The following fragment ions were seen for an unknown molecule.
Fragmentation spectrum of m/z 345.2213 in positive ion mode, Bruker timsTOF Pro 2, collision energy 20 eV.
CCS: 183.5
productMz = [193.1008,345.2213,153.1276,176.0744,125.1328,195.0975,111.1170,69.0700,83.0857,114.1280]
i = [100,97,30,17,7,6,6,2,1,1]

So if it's [M+H]+, the molecule itself is 345.2213 - 1.0073 = 344.2140 Da.
Taking C17H32N2O3S from the 26 candidates at 10 ppm (+1.9 ppm error, RDBE 3).
Here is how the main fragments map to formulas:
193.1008 C7H17N2O2S+, loss of C10H16O
176.0744 C7H14NO2S+, loss of C10H19NO
153.1276 C10H17O+, loss of C7H16N2O2S
125.1328 C9H17+, loss of C8H16N2O3S
111.1170 C8H15+, loss of C9H18N2O3S
Best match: CC1(C)CCCCC1CC(=O)NCC1CCN(S(C)(=O)=O)CC1 [C17H32N2O3S]
